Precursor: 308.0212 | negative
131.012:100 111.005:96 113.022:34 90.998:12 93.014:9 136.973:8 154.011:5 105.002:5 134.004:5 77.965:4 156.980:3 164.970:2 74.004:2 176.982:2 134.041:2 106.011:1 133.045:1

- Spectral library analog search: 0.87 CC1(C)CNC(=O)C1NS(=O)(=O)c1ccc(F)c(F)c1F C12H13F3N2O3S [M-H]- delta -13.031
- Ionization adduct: [M-H]-
- Formula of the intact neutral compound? C11H10F3NO4S
- Interpret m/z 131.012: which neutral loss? C5H7NO4S
- Deduced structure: O=C(O)C1CCN(S(=O)(=O)c2ccc(F)c(F)c2F)C1
- Which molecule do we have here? 1-(2,3,4-trifluorobenzenesulfonyl)pyrrolidine-3-carboxylic acid
- Instrument: Bruker timsTOF Pro 2
- CE: 60 eV
- Collision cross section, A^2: 156.8
